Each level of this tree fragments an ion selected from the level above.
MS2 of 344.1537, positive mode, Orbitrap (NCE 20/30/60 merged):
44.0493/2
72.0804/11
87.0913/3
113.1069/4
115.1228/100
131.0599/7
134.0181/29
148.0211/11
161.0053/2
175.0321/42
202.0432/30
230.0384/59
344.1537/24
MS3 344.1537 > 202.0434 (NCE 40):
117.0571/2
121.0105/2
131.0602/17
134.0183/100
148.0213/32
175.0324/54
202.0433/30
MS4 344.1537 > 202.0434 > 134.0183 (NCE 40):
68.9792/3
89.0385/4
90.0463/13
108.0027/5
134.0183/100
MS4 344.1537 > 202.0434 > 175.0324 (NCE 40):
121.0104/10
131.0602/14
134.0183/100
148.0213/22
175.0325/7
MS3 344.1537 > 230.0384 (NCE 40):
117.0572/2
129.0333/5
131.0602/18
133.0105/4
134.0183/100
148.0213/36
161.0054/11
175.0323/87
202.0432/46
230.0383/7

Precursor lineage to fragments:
C17H22N5OS+ -(C7H14N2O)-> C10H8N3S+ -(CHN)-> C9H7N2S+
C17H22N5OS+ -(C6H14N2)-> C11H8N3OS+
Adduct: [M+H]+
Formula: C17H21N5OS
Smiles: CCN1CCN(C(c2ccccc2)c2sc3ncnn3c2O)CC1
